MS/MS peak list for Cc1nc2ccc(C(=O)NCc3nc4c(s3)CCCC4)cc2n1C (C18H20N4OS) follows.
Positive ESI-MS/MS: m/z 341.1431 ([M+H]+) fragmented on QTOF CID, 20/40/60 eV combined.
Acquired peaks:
- abundant, over 30%: 146.084 [C9H10N2+] / 202.098 [C11H12N3O+] / 341.144 [C18H21N4OS+]
- less abundant, 5 to 30%: 140.054 [C7H10NS+] / 145.077 [C9H9N2+] / 173.071 [C10H9N2O+]
- low abundance, up to 5%: 131.061 [C8H7N2+] / 159.092 / 172.088 [C10H10N3+] / 190.098 [C10H12N3O+]
